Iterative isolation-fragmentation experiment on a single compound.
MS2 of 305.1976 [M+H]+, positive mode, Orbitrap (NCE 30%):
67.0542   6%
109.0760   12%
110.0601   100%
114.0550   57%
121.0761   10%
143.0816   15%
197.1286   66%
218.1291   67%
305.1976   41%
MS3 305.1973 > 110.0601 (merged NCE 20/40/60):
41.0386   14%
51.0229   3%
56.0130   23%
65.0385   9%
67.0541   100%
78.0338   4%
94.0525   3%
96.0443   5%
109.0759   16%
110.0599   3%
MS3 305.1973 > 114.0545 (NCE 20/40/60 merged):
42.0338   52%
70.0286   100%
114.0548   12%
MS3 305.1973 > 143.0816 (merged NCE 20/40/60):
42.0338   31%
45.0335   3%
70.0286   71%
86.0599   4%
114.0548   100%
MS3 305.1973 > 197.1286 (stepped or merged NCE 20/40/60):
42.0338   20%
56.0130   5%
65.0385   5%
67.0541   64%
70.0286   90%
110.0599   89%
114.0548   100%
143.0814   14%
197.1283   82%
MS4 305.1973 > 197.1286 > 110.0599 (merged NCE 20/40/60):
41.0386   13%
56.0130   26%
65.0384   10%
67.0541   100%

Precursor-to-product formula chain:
C16H25N4O2+ -(C10H17N3O)-> C6H8NO+
C16H25N4O2+ -(C11H17N3)-> C5H8NO2+
C16H25N4O2+ -(C10H14N2)-> C6H11N2O2+
C16H25N4O2+ -(C6H8N2)-> C10H17N2O2+ -(C4H9NO)-> C6H8NO+
FORMULA	C16H24N4O2
SMILES	CN(c1ccccn1)C1CCN(C(=O)N2CCOCC2)CC1
